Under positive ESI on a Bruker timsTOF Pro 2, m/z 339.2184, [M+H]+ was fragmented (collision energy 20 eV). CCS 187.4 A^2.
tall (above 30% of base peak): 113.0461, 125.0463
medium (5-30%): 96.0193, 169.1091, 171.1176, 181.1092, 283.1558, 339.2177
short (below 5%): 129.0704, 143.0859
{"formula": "C20H26N4O", "groups": "amide, benzene ring", "smiles": "CC(C)(C)n1cnc(C(=O)N2CC3(CCCC3)C2c2ccccc2)n1", "name": "2-(1-tert-butyl-1H-1,2,4-triazole-3-carbonyl)-1-phenyl-2-azaspiro[3.4]octane"}
